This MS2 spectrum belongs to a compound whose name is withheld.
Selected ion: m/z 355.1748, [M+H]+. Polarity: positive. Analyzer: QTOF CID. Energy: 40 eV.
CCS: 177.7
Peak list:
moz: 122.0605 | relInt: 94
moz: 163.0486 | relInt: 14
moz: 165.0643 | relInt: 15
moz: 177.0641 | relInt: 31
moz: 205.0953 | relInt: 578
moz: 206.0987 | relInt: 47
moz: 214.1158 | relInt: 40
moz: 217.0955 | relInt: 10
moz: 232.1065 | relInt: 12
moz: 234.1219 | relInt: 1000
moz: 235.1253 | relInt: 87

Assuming [M+H]+, subtracting the adduct gives 355.1748 - 1.0073 = 354.1675 Da for the neutral.
52 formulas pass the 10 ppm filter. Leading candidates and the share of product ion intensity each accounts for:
C12H19FN10O2 -0.4 ppm, 100%
C17H21F3N4O +2.2 ppm, 100%
C15H26N6S2 +4.2 ppm, 100%
C14H22N6O5 +6.7 ppm, 100%
Peak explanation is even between C17H21F3N4O and C15H26N6S2. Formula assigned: C17H21F3N4O (+2.2 ppm, RDBE 8).
Reading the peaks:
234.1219 C10H15F3N3+, loss of C7H7NO
205.0953 C9H12F3N2+, loss of C8H10N2O
177.0641 C7H8F3N2+, loss of C10H14N2O
122.0605 C7H8NO+, loss of C10H14F3N3
Correct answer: Cc1cc(C)c(C(=O)N2CCCC(c3nc(C(F)(F)F)cn3C)C2)[nH]1 with formula C17H21F3N4O
